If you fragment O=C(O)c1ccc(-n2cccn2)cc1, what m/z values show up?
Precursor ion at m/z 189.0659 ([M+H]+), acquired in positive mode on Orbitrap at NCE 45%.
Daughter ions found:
m_z = 65.038 height = 25.6;
m_z = 91.054 height = 92.1;
m_z = 95.049 height = 42.7 ann = C6H7O+;
m_z = 104.049 height = 20.1;
m_z = 105.044 height = 12.4;
m_z = 116.049 height = 12.0;
m_z = 117.057 height = 26.3;
m_z = 118.065 height = 100.0;
m_z = 143.060 height = 14.7 ann = C9H7N2+;
m_z = 145.076 height = 40.2 ann = C9H9N2+;
m_z = 171.055 height = 11.1 ann = C10H7N2O+;
m_z = 189.066 height = 18.3 ann = C10H9N2O2+
